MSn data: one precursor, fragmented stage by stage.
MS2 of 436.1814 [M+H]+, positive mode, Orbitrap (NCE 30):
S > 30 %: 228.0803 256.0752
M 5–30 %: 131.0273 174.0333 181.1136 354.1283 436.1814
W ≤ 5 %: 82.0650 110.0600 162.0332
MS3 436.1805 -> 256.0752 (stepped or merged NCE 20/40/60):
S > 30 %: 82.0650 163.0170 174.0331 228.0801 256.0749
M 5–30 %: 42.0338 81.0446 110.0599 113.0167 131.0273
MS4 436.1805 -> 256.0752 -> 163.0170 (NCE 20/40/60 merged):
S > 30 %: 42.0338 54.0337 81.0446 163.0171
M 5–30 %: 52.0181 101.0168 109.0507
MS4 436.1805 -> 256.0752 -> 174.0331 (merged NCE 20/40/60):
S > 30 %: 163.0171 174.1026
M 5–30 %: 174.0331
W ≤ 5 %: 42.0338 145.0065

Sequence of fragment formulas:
C20H27FN5O3S+ -(C10H13FN2)-> C10H14N3O3S+ -(C5H6O)-> C5H8N3O2S+
{"formula": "C20H26FN5O3S", "smiles": "Cn1cnc(S(=O)(=O)N2CCC(C(=O)N3CCN(c4ccc(F)cc4)CC3)CC2)c1", "name": "1-(4-FLUOROPHENYL)-4-{1-[(1-METHYL-1H-IMIDAZOL-4-YL)SULFONYL]PIPERIDINE-4-CARBONYL}PIPERAZINE"}
